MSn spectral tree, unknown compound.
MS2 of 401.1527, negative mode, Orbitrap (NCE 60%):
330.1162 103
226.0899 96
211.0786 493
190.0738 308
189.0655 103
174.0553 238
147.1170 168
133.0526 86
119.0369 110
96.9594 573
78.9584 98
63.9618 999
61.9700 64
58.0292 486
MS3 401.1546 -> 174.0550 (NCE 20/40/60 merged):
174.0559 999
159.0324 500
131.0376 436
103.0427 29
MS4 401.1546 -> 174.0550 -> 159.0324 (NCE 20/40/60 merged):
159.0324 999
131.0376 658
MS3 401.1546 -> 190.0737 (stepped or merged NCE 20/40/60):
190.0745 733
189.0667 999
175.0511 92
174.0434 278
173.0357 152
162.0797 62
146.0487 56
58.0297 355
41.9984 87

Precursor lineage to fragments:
C21H25N2O4S- -(C11H17NO2S)-> C10H8NO2- -(CH3)-> C9H5NO2-
C21H25N2O4S- -(C11H15O2S)-> C10H10N2O2-
{"adduct": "[M-H]-", "formula": "C21H26N2O4S", "smiles": "Cc1c(C)c(C)c(S(=O)(=O)Nc2ccc3c(c2)C(=O)N(C)CCO3)c(C)c1C"}
